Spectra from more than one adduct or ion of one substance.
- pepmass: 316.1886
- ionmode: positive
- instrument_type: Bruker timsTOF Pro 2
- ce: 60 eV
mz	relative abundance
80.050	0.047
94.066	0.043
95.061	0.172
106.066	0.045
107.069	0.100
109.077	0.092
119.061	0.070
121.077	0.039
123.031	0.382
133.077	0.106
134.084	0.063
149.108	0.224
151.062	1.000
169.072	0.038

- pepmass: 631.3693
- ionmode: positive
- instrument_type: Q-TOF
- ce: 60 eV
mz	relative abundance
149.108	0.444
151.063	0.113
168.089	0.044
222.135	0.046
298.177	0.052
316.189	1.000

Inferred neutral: 315.1813 from 316.1886 as [M+H]+; 315.1810 from 631.3693 as [2M+H]+
Question: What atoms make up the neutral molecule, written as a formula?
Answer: C15H21N7O
Question: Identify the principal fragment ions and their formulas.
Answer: from the [M+H]+ precursor, 151.062 C6H7N4O+; 149.108 C9H13N2+; 133.077 C8H9N2+; 123.031 C4H3N4O+; 95.061 C5H7N2+
Question: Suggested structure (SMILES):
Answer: CC1(C)Cc2[nH]ncc2CN(C(=O)c2nc3n(n2)CCCN3)C1
